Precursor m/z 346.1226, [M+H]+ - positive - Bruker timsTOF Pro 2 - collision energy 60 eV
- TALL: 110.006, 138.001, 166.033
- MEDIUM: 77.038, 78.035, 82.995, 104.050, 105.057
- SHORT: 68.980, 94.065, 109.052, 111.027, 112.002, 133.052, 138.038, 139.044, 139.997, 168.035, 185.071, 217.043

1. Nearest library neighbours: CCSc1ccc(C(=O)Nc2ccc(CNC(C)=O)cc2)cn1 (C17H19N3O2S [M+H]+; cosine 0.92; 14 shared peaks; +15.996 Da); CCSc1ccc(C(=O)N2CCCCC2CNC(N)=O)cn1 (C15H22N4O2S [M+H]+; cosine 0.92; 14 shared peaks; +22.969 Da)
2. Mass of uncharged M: 345.1147
3. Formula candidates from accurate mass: C17H19N3O3S (+1.8 ppm), C14H17F6NO2 (-3.0 ppm), C11H24ClN3O5S (+8.1 ppm), C15H18F3N3OS (+8.9 ppm), C22H19NOS (-9.9 ppm); 71 CHNOPSFCl formulas within 10 ppm
4. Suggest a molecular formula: C17H19N3O3S
5. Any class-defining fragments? 77.038 = phenyl
6. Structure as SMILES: CCSc1ccc(C(=O)Nc2cccc(OCC(=O)NC)c2)cn1
